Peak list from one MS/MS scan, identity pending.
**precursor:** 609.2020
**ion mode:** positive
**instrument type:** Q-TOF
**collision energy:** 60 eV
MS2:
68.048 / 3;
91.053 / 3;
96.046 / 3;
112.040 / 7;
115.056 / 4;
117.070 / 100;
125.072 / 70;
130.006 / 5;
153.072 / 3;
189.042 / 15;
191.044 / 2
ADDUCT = [2M+H]+
NEUTRAL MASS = 304.0979
PRECURSOR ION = C32H35Cl2N4O4+
FRAGMENTS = 130.006 C5H5ClNO+; 125.072 C6H9N2O+; 117.070 C9H9+
FORMULA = C16H17ClN2O2
RDBE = 9
GROUPS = amide, benzene ring, aryl chloride
SMILES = Cc1noc(Cl)c1CC(=O)N(C)C1CCc2ccccc21
